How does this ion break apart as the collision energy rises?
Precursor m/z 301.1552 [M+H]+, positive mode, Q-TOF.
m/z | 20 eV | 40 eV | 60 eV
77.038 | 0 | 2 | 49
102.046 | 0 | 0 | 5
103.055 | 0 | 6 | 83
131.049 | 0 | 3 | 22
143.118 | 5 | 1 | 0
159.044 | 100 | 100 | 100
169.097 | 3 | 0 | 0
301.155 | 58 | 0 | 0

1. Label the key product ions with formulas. 159.044 C10H7O2+, 131.049 C9H7O+, 103.055 C8H7+, 77.038 C6H5+
2. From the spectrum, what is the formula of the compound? C17H20N2O3
3. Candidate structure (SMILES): Cc1oc2ccccc2c1C(=O)N1CC2OCCN(C)C2C1
4. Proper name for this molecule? (4aS,7aR)-4-methyl-6-(2-methyl-1-benzofuran-3-carbonyl)-octahydropyrrolo[3,4-b][1,4]oxazine
